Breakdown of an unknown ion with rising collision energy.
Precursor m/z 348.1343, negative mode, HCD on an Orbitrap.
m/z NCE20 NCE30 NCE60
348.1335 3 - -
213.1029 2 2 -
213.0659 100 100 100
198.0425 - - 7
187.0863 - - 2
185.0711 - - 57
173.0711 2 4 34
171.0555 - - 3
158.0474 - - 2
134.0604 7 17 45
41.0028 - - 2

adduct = [M-H]-
fragments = 213.0659 C12H9N2O2-; 185.0711 C11H9N2O-; 173.0711 C10H9N2O-; 134.0604 C8H8NO-
formula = C20H19N3O3
smiles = CCc1nc(OCC(=O)Nc2cccc(C(C)=O)c2)c2ccccc2n1
